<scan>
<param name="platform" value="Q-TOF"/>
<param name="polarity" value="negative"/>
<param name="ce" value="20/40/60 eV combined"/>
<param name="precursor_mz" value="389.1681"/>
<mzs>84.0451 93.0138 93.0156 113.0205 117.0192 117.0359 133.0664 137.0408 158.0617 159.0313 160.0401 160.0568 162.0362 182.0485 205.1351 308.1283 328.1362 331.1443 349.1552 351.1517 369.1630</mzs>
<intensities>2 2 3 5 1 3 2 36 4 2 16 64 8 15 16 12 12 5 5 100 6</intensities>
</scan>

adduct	[M-H]-
formula	C21H24F2N2O3
smiles	COCC(C)(NC(=O)CC(NC(C)=O)c1c(F)cccc1F)c1ccccc1
